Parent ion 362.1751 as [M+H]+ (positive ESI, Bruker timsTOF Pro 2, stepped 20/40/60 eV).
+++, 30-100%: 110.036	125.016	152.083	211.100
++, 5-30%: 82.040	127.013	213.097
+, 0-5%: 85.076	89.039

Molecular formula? C18H24ClN5O. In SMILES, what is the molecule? CC(C)n1ccc(NC(=O)N2CCN(Cc3ccc(Cl)cc3)CC2)n1.
